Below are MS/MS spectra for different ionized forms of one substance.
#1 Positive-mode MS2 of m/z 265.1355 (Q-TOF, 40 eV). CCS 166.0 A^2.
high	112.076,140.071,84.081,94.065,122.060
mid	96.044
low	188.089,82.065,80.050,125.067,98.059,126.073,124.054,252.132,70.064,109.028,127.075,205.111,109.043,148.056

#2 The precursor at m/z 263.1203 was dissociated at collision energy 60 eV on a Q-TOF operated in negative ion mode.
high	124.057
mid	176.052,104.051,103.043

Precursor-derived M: 264.1282 from 265.1355 as [M+H]+; 264.1276 from 263.1203 as [M-H]-.
Question: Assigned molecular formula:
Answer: C14H17FN2O2
Question: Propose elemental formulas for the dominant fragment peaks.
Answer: from the [M-H]- precursor, 176.052 C10H7FNO-; 124.057 C7H7FN-; 104.051 C7H6N-; 103.043 C7H5N-
Question: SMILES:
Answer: Cc1cc(NC(=O)C2CCN(C)C(=O)C2)ccc1F
